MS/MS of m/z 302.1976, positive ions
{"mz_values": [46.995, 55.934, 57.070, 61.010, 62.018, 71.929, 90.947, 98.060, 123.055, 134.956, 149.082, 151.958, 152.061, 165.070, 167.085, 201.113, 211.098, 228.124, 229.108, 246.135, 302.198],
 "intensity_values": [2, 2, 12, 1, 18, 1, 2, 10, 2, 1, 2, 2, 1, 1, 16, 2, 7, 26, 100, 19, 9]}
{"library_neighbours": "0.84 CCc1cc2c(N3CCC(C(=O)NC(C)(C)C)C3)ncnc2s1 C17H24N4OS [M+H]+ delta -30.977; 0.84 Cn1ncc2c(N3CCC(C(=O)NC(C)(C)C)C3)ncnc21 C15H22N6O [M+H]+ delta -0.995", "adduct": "[M+H]+", "candidate_formulas": "C16H23N5O (+0.2 ppm), C8H25ClFN9 (-0.7 ppm), C11H23F4N5 (+4.5 ppm), C15H27NO5 (+4.7 ppm); 6 CHNOPSFCl formulas within 5 ppm", "formula": "C16H23N5O", "precursor_ion": "C16H24N5O+", "fragments": "246.135 C12H16N5O+; 229.108 C12H13N4O+; 228.124 C12H14N5+", "groups": "amide, pyridine, pyrrolidine, imidazole", "name": "N-tert-butyl-1-{3-methyl-3H-imidazo[4,5-b]pyridin-2-yl}pyrrolidine-3-carboxamide", "smiles": "Cn1c(N2CCC(C(=O)NC(C)(C)C)C2)nc2cccnc21", "instrument": "Orbitrap ID-X", "collision_energy": "45% (normalized)"}
